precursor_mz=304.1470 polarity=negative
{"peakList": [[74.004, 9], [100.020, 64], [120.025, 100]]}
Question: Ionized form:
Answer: [M-H]-
Question: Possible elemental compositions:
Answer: C16H20FN3O2 (+1.1 ppm), C9H20FN9S (-1.2 ppm), C11H23F4N3S (-2.0 ppm); 21 CHNOPSFCl formulas within 10 ppm
Question: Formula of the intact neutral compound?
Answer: C16H20FN3O2
Question: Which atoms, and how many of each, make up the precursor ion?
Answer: C16H19FN3O2-
Question: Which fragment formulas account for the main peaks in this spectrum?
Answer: 120.025 C7H3FN-
Question: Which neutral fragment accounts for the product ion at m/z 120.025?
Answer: C9H16N2O2
Question: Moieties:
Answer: amide; tertiary amine; nitrile; benzene ring; morpholine; aryl fluoride
Question: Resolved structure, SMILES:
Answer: CC(C)(CN1CCOCC1)NC(=O)c1ccc(F)c(C#N)c1
Question: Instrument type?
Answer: Bruker timsTOF Pro 2
Question: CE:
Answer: 40 eV
Question: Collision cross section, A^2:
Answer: 173.2
